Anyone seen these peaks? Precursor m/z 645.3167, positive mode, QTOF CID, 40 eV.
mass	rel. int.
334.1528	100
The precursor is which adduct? [2M+Na]+. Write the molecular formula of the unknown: C18H21N3O2. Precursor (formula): C36H42N6NaO4+. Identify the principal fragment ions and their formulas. 334.1528 C18H21N3NaO2+. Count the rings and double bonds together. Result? 10.
